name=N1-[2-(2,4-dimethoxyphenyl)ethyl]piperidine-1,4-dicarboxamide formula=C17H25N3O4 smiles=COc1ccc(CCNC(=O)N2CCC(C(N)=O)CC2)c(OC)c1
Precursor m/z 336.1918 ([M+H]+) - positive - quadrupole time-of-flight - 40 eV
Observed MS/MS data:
peaks = {
    84.0812: 28,
    94.0655: 5,
    95.0244: 3,
    105.0703: 6,
    110.0606: 9,
    112.0761: 100,
    127.0871: 8,
    129.1026: 10,
    135.0806: 4,
    150.0678: 3,
    165.0913: 34
}
CCS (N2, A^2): 178.6
